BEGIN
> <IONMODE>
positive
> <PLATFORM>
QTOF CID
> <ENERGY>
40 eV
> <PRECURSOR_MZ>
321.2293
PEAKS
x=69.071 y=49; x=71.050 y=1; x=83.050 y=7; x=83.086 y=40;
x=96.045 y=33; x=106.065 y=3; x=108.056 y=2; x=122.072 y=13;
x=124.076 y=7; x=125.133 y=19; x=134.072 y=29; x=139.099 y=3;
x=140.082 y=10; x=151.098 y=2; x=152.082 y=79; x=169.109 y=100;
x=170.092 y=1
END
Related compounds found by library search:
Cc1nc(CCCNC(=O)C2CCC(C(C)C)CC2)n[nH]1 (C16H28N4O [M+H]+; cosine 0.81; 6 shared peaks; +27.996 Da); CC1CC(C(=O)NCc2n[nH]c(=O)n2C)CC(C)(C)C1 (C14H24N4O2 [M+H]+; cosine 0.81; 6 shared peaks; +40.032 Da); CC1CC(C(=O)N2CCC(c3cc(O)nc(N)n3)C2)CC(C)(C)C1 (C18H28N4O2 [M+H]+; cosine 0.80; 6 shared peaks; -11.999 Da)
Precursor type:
[M+H]+
Formula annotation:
C17H28N4O2
Which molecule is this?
3,3,5-trimethyl-N-{[5-(oxolan-2-yl)-4H-1,2,4-triazol-3-yl]methyl}cyclohexane-1-carboxamide
SMILES:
CC1CC(C(=O)NCc2nnc(C3CCCO3)[nH]2)CC(C)(C)C1
